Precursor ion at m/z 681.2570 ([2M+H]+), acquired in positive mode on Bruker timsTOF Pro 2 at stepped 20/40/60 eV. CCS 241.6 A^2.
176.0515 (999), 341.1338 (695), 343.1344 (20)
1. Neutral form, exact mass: 340.1257
2. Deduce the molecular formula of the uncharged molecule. C16H21FN2O3S
